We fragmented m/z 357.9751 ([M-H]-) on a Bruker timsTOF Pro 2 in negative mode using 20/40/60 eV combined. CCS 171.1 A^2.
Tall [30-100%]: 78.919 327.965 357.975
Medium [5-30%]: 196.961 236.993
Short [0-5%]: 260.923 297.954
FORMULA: C13H14BrNO4S
SMILES: O=S(=O)(NC1C2COCC21)c1cc(Br)cc2c1OCC2
NAME: 5-bromo-N-[(1R,5S,6R)-3-oxabicyclo[3.1.0]hexan-6-yl]-2,3-dihydro-1-benzofuran-7-sulfonamide
